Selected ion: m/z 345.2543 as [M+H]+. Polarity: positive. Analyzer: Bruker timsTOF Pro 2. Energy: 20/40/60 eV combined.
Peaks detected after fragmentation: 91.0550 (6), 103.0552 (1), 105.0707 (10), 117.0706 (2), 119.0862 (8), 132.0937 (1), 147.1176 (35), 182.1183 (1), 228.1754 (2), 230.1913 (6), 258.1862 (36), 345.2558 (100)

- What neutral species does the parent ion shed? C4H9NO (morpholine) to 258.1862
- Which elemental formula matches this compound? C21H32N2O2
- Annotation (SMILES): CC(C)c1ccc(CCN2CCC(C(=O)N3CCOCC3)CC2)cc1
